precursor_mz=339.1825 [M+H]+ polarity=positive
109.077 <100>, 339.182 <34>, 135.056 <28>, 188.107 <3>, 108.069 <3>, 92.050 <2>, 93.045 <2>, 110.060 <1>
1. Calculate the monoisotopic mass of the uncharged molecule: 338.1743
2. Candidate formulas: C19H22N4O2 (+2.8 ppm), C14H22F4N4O (+6.7 ppm), C18H26O6 (+6.8 ppm), C16H26N4O2S (-7.2 ppm); 37 CHNOPSFCl formulas within 10 ppm
3. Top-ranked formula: C19H22N4O2
4. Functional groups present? lactam; urea; benzene ring; pyridine
5. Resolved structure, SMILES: Cc1cnccc1NC(=O)NCc1ccc(CN2CCCC2=O)cc1
6. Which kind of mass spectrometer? Bruker timsTOF Pro 2
7. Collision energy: stepped 20/40/60 eV
8. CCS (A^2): 175.4
